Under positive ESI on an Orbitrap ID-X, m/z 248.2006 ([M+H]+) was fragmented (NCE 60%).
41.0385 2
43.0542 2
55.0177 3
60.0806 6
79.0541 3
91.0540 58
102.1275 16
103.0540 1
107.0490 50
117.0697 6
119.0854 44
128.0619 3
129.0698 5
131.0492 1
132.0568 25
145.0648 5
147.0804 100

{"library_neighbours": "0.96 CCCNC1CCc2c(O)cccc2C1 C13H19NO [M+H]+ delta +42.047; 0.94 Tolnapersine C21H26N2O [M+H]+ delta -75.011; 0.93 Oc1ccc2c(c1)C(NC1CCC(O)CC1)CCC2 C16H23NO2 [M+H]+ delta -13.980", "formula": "C16H25NO", "diagnostic_ions": "91.0540 = benzyl/tropylium", "class": "Benzenoids / Tetralins", "smiles": "CCCN(CCC)C1CCc2cccc(O)c2C1", "name": "8-OH-Dpat"}
